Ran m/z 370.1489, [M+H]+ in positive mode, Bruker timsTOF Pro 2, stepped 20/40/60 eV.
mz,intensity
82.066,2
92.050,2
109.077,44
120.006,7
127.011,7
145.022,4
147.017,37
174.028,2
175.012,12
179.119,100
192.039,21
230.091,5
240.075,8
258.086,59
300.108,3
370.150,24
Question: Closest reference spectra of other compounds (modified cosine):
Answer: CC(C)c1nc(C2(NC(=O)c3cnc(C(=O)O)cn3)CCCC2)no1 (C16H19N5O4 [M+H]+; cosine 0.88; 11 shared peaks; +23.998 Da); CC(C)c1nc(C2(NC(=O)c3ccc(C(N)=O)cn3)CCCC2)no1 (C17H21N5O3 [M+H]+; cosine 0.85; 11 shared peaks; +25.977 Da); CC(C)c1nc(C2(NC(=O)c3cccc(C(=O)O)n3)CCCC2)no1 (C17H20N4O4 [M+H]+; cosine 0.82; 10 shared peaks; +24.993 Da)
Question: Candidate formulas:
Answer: C11H24FN7O2S2 (-0.2 ppm), C16H18F3N5O2 (+1.0 ppm), C21H23NO3S (+4.8 ppm), C13H22F3N5O2S (-8.1 ppm), C14H26ClFN3O3P (+8.6 ppm); 76 CHNOPSFCl formulas within 10 ppm
Question: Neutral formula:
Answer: C16H18F3N5O2
Question: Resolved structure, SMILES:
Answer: CC(C)c1nc(C2(NC(=O)c3cncc(C(F)(F)F)n3)CCCC2)no1
